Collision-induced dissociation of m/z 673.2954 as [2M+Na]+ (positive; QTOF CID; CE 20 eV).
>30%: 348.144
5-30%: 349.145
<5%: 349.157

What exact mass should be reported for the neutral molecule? 325.1539
Proposed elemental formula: C17H19N5O2
For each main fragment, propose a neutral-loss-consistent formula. 348.144 C17H19N5NaO2+
